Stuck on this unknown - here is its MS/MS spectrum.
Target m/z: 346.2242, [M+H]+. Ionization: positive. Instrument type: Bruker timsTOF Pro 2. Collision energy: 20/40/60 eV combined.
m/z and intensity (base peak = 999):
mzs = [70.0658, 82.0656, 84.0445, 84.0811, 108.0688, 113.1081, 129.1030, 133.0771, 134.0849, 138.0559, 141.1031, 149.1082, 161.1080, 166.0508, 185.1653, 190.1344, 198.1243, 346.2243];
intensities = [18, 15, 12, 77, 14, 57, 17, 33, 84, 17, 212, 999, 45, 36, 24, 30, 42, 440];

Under [M+H]+, neutral M equals 346.2242 - 1.0073 = 345.2169 Da.
Candidates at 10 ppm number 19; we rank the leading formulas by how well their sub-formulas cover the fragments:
C18H27N5O2 +1.3 ppm, 98%
C15H28FN5O3 -2.0 ppm, 92%
C16H32N3O3P -3.5 ppm, 92%
Of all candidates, C18H27N5O2 explains the product ions best (+1.3 ppm, RDBE 8).
Top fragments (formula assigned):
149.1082 C9H13N2+, loss of C9H15N3O2
141.1031 C7H13N2O+, loss of C11H15N3O
134.0849 C8H10N2+, loss of C10H18N3O2
113.1081 C6H13N2+, loss of C12H15N3O2
84.0811 C5H10N+, loss of C13H18N4O2
ID: C(C(=O)NC1CCCCNC1=O)N1CCc2c(nc(C3CC3)n2C)C1  FORMULA: C18H27N5O2
